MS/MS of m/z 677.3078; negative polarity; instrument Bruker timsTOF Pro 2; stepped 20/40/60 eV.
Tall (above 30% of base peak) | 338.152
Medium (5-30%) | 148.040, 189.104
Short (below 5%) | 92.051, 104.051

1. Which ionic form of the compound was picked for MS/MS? [2M-H]-
2. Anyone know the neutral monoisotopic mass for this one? 339.1583
3. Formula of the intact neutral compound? C19H21N3O3
4. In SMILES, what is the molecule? O=C(NC(Cc1ccncc1)C(=O)O)c1cccc(N2CCCC2)c1
